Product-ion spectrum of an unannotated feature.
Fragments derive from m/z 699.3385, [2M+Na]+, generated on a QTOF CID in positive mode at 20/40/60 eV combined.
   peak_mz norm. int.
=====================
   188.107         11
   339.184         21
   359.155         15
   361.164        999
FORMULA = C19H22N4O2
SMILES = N1(C(=O)c2ccc3c(c2)CCN3C(C)=O)CCCC1Cn1cccn1
